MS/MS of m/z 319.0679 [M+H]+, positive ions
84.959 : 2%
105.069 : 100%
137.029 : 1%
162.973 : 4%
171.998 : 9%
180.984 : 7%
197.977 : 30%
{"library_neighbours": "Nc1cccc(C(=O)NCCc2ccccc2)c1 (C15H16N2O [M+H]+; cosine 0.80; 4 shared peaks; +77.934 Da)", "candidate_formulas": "C14H20ClO2PS (-1.2 ppm), C16H15ClN2OS (+4.0 ppm), C9H14F3N2O5P (+4.3 ppm); 40 CHNOPSFCl formulas within 5 ppm", "formula": "C16H15ClN2OS", "precursor_ion": "C16H16ClN2OS+", "name": "GNF-Pf-3298", "smiles": "Cc1ccc(CNC(=O)c2cc3sc(Cl)cc3n2C)cc1", "instrument": "Orbitrap ID-X", "collision_energy": "NCE 30"}
